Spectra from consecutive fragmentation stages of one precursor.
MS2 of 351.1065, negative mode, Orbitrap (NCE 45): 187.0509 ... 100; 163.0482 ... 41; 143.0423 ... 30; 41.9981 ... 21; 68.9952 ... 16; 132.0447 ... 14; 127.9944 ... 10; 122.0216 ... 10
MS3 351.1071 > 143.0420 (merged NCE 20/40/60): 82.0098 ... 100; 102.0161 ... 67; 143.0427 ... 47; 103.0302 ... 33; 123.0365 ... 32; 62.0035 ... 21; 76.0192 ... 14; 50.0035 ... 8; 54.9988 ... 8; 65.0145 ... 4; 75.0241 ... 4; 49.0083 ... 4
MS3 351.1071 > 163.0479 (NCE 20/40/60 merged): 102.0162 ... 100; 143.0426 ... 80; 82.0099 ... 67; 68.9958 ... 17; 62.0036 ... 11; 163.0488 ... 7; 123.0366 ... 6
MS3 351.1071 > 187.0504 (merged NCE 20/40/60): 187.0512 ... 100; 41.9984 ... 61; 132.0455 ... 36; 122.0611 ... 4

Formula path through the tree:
C16H14F3N4O2- -(C10H9FN2O2)-> C6H5F2N2-
C16H14F3N4O2- -(C10H8N2O2)-> C6H6F3N2-
C16H14F3N4O2- -(C6H7F3N2)-> C10H7N2O2-
Q: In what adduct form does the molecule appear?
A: [M-H]-
Q: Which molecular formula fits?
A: C16H15F3N4O2
Q: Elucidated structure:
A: Cc1nn(CC(F)(F)F)cc1C(=O)Nc1ccc2c(c1)C(=O)NCC2
